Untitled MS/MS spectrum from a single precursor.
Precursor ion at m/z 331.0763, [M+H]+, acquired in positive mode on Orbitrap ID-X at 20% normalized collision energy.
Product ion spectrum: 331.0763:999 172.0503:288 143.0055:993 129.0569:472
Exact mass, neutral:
330.0684
Calculated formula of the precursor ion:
C16H13ClFN4O+
Main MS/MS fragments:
172.0503 C9H6N3O+; 143.0055 C7H5ClF+
The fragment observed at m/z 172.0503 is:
C9H6N3O+
From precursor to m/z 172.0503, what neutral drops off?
C7H7ClFN
Molecular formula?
C16H12ClFN4O
Number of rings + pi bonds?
12
Structural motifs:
amide, benzene ring, pyridine, pyrazole, aryl fluoride, aryl chloride
What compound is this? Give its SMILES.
O=C(NCc1ccc(F)c(Cl)c1)c1ccc(-n2cccn2)nc1
